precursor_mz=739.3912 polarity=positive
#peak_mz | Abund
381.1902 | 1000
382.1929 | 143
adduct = [2M+Na]+
neutral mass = 358.2005
formula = C19H26N4O3
instrument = Bruker timsTOF Pro 2
collision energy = stepped 20/40/60 eV
ccs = 280.8
